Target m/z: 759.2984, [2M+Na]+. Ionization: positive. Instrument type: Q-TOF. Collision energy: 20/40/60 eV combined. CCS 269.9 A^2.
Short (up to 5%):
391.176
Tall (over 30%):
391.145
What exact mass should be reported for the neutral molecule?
368.1548
Chemical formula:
C18H22F2N2O4
